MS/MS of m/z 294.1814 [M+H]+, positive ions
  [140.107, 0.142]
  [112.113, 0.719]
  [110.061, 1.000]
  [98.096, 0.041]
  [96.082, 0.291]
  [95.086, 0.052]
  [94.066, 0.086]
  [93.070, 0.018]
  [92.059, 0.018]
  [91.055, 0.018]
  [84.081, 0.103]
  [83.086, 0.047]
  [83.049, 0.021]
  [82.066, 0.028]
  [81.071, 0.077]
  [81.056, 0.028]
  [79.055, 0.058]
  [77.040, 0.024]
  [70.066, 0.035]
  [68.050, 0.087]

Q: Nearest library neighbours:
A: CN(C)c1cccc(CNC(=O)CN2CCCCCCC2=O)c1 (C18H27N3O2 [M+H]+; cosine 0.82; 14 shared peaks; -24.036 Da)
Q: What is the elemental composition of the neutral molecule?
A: C15H23N3O3
Q: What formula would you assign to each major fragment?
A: 112.113 C7H14N+; 110.061 C6H8NO+; 96.082 C6H10N+
Q: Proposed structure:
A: Cc1nc(C)c(CNC(=O)CN2CCCCCCC2=O)o1
Q: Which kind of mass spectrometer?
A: Bruker timsTOF Pro 2
Q: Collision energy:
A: 60 eV
Q: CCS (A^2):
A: 164.4
